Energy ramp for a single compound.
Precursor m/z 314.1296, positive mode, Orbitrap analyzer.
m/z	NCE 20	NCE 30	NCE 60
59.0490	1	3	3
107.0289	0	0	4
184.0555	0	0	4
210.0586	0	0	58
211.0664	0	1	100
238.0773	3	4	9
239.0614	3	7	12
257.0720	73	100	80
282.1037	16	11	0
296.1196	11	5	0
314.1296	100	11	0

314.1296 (C17H17FN3O2+) is most intense at low collision energy but is overtaken by 211.0664 (C13H8FN2+) at high collision energy.
So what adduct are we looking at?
[M+H]+
Top-ranked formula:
C17H16FN3O2
Which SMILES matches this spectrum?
COCCNC(=O)c1nc2ccccn2c1-c1ccc(F)cc1
